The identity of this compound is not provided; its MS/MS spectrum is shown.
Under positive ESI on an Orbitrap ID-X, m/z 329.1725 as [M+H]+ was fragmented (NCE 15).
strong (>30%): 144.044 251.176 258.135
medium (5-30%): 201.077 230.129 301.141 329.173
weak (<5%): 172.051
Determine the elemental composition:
C16H20N6O2
Resolved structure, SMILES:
c1cnnn1-c1cccc(C(=O)N2CCN(C(=O)NCC)CC2)c1
